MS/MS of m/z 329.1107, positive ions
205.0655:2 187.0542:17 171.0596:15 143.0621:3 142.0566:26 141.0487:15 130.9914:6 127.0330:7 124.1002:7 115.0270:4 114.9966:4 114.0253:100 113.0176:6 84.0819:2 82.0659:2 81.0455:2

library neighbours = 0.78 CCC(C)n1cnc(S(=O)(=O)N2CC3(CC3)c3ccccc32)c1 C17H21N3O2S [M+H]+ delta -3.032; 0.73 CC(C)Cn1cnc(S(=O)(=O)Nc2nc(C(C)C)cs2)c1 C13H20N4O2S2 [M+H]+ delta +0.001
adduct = [M+H]+
formula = C13H20N4O2S2
smiles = CCCc1csc(NS(=O)(=O)c2cn(CC(C)C)cn2)n1
name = 1-(2-methylpropyl)-N-(4-propyl-1,3-thiazol-2-yl)-1H-imidazole-4-sulfonamide
instrument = Bruker timsTOF Pro 2
collision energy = 40 eV
ccs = 177.4
